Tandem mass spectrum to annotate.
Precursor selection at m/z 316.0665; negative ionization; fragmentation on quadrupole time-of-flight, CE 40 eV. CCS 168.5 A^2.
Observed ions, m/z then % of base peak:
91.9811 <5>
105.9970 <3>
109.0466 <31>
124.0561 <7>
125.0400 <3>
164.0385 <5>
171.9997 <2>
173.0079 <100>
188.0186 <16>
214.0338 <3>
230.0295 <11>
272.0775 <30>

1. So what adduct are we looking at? [M-H]-
2. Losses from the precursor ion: CO2 (carbon dioxide) to 272.0775
3. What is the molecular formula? C13H16FNO5S
4. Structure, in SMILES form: Cc1ccc(S(=O)(=O)N2CCOCC2CC(=O)O)cc1F
